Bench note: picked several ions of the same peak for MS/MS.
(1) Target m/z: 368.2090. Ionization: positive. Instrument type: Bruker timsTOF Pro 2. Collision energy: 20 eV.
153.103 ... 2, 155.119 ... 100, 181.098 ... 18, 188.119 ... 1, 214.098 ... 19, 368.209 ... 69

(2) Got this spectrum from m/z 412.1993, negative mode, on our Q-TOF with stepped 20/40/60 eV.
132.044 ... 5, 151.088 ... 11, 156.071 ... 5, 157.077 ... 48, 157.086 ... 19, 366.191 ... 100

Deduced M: 367.2017 from 368.2090 as [M+H]+; 367.2011 from 412.1993 as [M+HCOO]-.
1. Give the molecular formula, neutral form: C20H25N5O2
2. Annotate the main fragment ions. from the [M+H]+ precursor, 214.098 C12H12N3O+; 181.098 C9H13N2O2+; 155.119 C8H15N2O+
3. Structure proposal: CN1CC2C(CCCN2C(=O)NCCc2ccc(-n3cccn3)cc2)C1=O
